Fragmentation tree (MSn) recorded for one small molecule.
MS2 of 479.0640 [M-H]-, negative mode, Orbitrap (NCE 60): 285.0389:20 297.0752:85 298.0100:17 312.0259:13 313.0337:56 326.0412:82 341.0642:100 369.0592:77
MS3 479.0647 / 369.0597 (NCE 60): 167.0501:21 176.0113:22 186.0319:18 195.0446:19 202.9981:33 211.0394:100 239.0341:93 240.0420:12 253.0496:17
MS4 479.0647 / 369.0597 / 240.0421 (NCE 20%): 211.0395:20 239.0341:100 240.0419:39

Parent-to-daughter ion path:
C21H19O11S-, minus C2H6O3S gives C19H13O8-, minus C5H5O4 gives C14H8O4-
What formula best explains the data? C21H20O11S. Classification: 1-benzopyrans. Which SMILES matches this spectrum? COc1c2c(c(O)c3c(=O)c4c(OC)c(OS(=O)(=O)O)ccc4oc13)C1CCCC(C)(O2)O1.
